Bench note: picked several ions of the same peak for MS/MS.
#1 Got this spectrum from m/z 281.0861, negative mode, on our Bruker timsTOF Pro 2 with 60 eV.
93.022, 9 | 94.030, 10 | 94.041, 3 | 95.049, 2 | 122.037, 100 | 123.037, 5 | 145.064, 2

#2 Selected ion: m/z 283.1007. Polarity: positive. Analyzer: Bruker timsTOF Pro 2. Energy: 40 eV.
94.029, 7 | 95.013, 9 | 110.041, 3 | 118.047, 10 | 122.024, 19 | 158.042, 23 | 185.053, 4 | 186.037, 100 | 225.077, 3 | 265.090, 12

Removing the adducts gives 282.0934 from 281.0861 as [M-H]-; 282.0934 from 283.1007 as [M+H]+.
1. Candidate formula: C12H12F2N4O2
2. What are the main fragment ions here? from the [M-H]- precursor, 94.030 C5H4NO-
3. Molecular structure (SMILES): Cc1cnc(NC(=O)c2ccc(OCC(F)F)nc2)[nH]1
